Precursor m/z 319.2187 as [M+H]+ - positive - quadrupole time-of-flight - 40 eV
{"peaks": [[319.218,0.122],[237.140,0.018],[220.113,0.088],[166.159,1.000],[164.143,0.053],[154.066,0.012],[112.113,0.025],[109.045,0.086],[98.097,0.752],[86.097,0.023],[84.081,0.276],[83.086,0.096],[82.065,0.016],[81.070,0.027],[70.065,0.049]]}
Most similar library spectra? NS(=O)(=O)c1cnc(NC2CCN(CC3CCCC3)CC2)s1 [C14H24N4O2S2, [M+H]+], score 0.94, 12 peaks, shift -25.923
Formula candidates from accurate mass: C19H27FN2O (+2.1 ppm), C17H32FO2P (-3.1 ppm), C18H32ClFO (-3.6 ppm), C14H27F5N2 (+6.2 ppm), C16H31FN2OS (-8.5 ppm); 13 CHNOPSFCl formulas within 10 ppm
Elemental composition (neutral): C19H27FN2O
Determine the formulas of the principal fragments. 220.113 C13H15FNO+, 166.159 C11H20N+, 164.143 C11H18N+, 109.045 C7H6F+, 98.097 C6H12N+, 84.081 C5H10N+, 83.086 C6H11+, 70.065 C4H8N+
Indicative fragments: 109.045 = fluorobenzyl; 84.081 = tetrahydropyridinium (piperidine type)
Report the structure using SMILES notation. c1(F)cccc(CC(=O)NC2CCN(CC3CCCC3)CC2)c1
